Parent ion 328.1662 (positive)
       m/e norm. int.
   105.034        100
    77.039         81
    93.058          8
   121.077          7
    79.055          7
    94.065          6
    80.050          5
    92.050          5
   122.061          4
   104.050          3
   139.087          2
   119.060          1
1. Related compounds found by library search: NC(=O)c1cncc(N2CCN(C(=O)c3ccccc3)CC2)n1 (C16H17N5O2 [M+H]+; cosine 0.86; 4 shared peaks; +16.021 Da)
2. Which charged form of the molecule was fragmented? [M+H]+
3. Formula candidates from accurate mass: C18H21N3O3 (+1.9 ppm), C15H28ClF2NS (-3.0 ppm), C15H25ClF3NO (+3.8 ppm), C18H24ClF2N (+7.3 ppm), C16H20F3N3O (+9.4 ppm); 36 CHNOPSFCl formulas within 10 ppm
4. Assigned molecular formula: C18H21N3O3
5. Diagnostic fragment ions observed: 105.034 = benzoyl; 77.039 = phenyl
6. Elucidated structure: CCC(NC(=O)c1ccccc1)C(=O)NCc1cccc(CO)n1
7. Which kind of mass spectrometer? Bruker timsTOF Pro 2
8. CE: 60 eV
9. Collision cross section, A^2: 176.3
